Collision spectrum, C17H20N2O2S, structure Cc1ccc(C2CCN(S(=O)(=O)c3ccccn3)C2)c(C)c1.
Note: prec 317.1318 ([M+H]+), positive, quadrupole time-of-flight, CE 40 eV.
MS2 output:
strong (>30%): 78.0340 [C5H4N+] 105.0700 [C8H9+] 119.0856 [C9H11+] 129.0702 [C10H9+] 131.0856 [C10H11+] 144.0935 [C11H12+] 159.1172 [C12H15+]
medium (5-30%): 80.0493 [C5H6N+] 91.0542 [C7H7+] 107.0607 115.0545 [C9H7+] 117.0698 [C9H9+] 128.0621 [C10H8+] 142.0780 [C11H10+] 143.0851 [C11H11+] 146.1005 147.0951 157.1014 [C12H13+] 171.0223 [C6H7N2O2S+]
weak (<5%): 96.0446
